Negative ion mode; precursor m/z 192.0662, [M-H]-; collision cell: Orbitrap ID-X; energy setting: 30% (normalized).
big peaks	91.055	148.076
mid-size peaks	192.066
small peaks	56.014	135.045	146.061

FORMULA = C10H11NO3
SMILES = Cc1ccccc1C(=O)NCC(=O)O
NAME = 2-Methylhippuric acid
